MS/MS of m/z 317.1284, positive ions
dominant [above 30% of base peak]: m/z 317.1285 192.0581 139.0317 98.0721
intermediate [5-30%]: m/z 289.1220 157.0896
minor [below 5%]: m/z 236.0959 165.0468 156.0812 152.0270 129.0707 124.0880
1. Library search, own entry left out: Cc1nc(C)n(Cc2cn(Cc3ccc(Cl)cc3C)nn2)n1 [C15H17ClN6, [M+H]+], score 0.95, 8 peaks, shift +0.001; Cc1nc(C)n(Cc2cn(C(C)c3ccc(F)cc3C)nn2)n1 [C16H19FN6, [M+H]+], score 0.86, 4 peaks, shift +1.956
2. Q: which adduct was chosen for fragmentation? [M+H]+
3. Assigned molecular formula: C15H17ClN6
4. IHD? 10
5. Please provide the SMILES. Cc1nc(C)n(Cc2cn(Cc3ccc(Cl)c(C)c3)nn2)n1
6. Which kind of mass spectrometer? Bruker timsTOF Pro 2
7. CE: 20 eV
8. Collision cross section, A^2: 182.3
